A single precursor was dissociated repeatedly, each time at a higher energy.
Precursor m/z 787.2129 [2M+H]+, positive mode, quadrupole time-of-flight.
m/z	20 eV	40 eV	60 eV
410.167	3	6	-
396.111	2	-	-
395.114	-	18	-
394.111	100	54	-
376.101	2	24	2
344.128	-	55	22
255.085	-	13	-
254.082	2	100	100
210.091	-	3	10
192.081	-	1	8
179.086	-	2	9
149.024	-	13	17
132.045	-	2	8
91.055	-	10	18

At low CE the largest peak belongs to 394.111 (C22H20NO4S+); by high CE, 254.082 (C15H12NO3+) is largest.
Fragment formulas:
394.111 C22H20NO4S+, 376.101 C22H18NO3S+, 254.082 C15H12NO3+, 210.091 C14H12NO+, 149.024 C8H5O3+, 91.055 C7H7+
What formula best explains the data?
C22H19NO4S
Connectivity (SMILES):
c1ccc(NC(=O)c2cccc(C(=O)O)c2)cc1CS(=O)Cc1ccccc1
